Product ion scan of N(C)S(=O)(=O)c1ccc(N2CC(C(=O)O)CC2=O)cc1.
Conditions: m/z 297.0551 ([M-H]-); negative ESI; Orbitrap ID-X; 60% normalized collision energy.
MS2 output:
peak_list <- data.frame(MZ = c(55.0184, 64.9697, 92.0500, 99.0082, 104.0374, 147.0557, 183.0114, 211.0175),
  rel_int = c(50, 45, 97, 100, 45, 49, 39, 42))
